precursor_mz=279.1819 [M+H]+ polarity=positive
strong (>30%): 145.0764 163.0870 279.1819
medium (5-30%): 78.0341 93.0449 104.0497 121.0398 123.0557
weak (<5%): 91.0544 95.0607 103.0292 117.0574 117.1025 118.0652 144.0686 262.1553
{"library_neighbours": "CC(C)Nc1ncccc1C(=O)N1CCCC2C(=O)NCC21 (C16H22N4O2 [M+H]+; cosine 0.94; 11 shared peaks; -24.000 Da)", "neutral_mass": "278.1743", "candidate_formulas": "C14H22N4O2 (+1.2 ppm), C14H30OS2 (+2.9 ppm), C9H23ClN8 (+4.3 ppm), C12H27N2O3P (-4.7 ppm), C13H26O6 (+6.1 ppm); 7 CHNOPSFCl formulas within 10 ppm", "formula": "C14H22N4O2", "fragments": "163.0870 C9H11N2O+, 145.0764 C9H9N2+, 123.0557 C6H7N2O+, 121.0398 C6H5N2O+, 93.0449 C5H5N2+", "smiles": "CC(C)Nc1ncccc1C(=O)N(CC(N)=O)C(C)C", "instrument": "Bruker timsTOF Pro 2", "collision_energy": "20/40/60 eV combined", "ccs": "163.6"}
